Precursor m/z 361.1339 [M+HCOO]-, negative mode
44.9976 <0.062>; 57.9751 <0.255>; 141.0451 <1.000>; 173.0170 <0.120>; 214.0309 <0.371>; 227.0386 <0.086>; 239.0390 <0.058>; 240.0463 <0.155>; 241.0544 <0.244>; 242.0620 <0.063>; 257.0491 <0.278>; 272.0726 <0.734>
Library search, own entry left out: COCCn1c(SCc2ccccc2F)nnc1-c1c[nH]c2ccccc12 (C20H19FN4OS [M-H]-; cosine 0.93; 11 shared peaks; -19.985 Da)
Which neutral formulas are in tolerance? C16H20N4OS (-0.3 ppm), C10H19F3N4O4 (-0.5 ppm), C11H24O10 (-4.0 ppm), C9H17FN10S (+4.6 ppm); 23 CHNOPSFCl formulas within 5 ppm
Which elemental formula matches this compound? C16H20N4OS
Structure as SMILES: COCCn1c(SC(C)C)nnc1-c1c[nH]c2ccccc12
Instrument: Orbitrap ID-X
CE: NCE 60%
